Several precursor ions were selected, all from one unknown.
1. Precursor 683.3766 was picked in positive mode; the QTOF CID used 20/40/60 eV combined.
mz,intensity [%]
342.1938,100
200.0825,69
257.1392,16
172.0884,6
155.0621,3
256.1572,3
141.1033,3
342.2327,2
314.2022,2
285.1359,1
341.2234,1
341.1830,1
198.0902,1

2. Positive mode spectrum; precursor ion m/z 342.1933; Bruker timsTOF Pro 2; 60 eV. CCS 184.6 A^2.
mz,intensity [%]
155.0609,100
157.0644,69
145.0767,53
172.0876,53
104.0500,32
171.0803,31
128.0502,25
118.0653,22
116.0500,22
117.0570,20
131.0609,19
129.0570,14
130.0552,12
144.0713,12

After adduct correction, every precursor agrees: 341.1847 from 683.3766 as [2M+H]+; 341.1860 from 342.1933 as [M+H]+.
Question: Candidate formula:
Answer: C18H23N5O2
Question: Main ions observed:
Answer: from the [2M+H]+ precursor, 342.1938 C18H24N5O2+; 257.1392 C14H17N4O+; 200.0825 C11H10N3O+; 172.0884 C10H10N3+; 155.0621 C10H7N2+
Question: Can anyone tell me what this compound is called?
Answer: 1,3,3-trimethyl-4-{3-[(1-methyl-1H-pyrazol-4-yl)amino]benzoyl}piperazin-2-one
Question: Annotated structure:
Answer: CN1CCN(C(=O)c2cccc(Nc3cnn(C)c3)c2)C(C)(C)C1=O
